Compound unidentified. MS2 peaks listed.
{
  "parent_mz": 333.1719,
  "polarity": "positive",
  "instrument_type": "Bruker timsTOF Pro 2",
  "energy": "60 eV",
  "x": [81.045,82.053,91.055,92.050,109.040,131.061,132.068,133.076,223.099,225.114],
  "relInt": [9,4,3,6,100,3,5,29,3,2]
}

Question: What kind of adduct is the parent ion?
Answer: [M+H]+
Question: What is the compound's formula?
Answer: C20H20N4O
Question: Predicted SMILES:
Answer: Cn1cnc(C(=O)N2CCN(Cc3ccccc3)c3ccccc32)c1
